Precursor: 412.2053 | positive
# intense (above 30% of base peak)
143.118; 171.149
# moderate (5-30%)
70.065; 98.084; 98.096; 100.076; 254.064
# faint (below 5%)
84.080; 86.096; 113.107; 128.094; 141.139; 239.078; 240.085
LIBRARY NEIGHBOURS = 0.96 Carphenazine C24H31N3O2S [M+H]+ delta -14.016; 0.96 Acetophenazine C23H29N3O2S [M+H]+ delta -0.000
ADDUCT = [M+H]+
FORMULA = C23H29N3O2S
FRAGMENTS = 254.064 C15H12NOS+, 171.149 C9H19N2O+, 143.118 C7H15N2O+, 113.107 C6H13N2+, 100.076 C5H10NO+, 98.096 C6H12N+, 98.084 C5H10N2+, 70.065 C4H8N+
CLASS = Phenothiazines
SMILES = CC(=O)c1ccc2c(c1)N(CCCN1CCN(CCO)CC1)c1ccccc1S2
NAME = Acetophenazine
INSTRUMENT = Orbitrap ID-X
COLLISION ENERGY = NCE 45%
